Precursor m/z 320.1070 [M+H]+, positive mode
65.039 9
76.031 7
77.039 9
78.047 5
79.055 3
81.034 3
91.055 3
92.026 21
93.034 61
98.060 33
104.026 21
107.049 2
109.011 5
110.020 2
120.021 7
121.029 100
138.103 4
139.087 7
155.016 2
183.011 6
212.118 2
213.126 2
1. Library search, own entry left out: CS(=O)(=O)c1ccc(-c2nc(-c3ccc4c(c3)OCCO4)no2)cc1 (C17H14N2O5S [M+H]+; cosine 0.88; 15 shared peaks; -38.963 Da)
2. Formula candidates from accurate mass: C15H17N3O3S (+2.1 ppm), C9H20Cl2FN5O2 (+6.0 ppm), C10H17F4N3O2S (+6.2 ppm), C17H15F2NO3 (-7.1 ppm); 60 CHNOPSFCl formulas within 10 ppm
3. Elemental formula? C15H17N3O3S
4. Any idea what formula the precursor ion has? C15H18N3O3S+
5. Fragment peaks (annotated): 183.011 C8H7O3S+; 109.011 C6H5S+; 78.047 C6H6+; 77.039 C6H5+; 76.031 C6H4+
6. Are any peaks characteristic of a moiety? 77.039 = phenyl
7. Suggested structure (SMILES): CCc1cc(NC(=O)c2ccc(S(C)(=O)=O)cc2)nc(C)n1
8. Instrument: Bruker timsTOF Pro 2
9. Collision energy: 60 eV
10. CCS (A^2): 184.9
